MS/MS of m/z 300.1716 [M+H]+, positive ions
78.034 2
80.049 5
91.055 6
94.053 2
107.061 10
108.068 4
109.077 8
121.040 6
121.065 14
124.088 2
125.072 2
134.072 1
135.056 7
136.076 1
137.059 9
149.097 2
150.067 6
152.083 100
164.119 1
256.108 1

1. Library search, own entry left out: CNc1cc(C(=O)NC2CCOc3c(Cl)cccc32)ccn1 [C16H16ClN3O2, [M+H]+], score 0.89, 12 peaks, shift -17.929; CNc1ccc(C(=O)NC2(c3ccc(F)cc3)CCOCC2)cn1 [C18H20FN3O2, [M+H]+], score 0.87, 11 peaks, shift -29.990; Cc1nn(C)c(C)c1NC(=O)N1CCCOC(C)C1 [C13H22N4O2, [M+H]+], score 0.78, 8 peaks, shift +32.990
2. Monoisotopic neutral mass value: 299.1634
3. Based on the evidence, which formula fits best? C17H21N3O2
4. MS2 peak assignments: 152.083 C7H10N3O+, 135.056 C7H7N2O+, 121.065 C8H9O+, 109.077 C6H9N2+, 107.061 C6H7N2+
5. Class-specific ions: 91.055 = benzyl/tropylium
6. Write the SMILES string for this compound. c1(C(=O)NC(CC)c2ccccc2OC)ccnc(NC)c1
7. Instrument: Bruker timsTOF Pro 2
8. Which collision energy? 40 eV
9. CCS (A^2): 180.7
